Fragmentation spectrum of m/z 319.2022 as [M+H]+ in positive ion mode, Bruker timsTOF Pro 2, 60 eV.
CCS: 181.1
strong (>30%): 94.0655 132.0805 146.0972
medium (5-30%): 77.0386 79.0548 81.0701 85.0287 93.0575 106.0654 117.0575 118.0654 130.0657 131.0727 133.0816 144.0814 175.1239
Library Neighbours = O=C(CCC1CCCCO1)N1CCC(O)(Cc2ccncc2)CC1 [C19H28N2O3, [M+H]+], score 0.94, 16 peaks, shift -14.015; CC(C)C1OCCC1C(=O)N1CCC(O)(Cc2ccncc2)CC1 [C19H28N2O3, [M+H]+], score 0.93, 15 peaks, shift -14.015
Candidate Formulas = C11H26N8OS (-0.3 ppm), C18H26N2O3 (+1.8 ppm), C16H31O4P (-3.4 ppm); 17 CHNOPSFCl formulas within 10 ppm
Formula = C18H26N2O3
Fragments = 146.0972 C10H12N+, 132.0805 C9H10N+, 130.0657 C9H8N+, 94.0655 C6H8N+, 81.0701 C6H9+
Rdbe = 7
Smiles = O=C(CCC1CCCO1)N1CCC(O)(Cc2ccncc2)CC1
